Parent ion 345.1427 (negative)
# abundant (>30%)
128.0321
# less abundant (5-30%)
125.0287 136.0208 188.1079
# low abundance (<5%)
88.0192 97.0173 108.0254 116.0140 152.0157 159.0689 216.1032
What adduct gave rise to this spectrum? [M-H]-
Formula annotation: C19H20F2N2O2
The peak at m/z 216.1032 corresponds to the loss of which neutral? C6H5F2N
Propose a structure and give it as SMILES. CCC(NC(=O)CCC(=O)Nc1c(F)cccc1F)c1ccccc1
Name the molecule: N-(2,6-difluorophenyl)-N'-(1-phenylpropyl)butanediamide
Which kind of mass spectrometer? Bruker timsTOF Pro 2
Energy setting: 40 eV
Collision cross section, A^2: 181.6
